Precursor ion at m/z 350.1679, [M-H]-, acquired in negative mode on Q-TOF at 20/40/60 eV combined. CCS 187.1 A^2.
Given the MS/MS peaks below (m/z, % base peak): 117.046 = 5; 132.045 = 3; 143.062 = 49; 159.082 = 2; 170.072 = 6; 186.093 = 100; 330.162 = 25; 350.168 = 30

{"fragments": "330.162 C21H20N3O-, 186.093 C12H12NO-, 143.062 C9H7N2-", "neutral_losses": "FH (hydrogen fluoride) to 330.162", "formula": "C21H22FN3O", "smiles": "C1(C(=O)NC(C)c2nc3ccccc3[nH]2)(c2ccccc2F)CCCC1"}
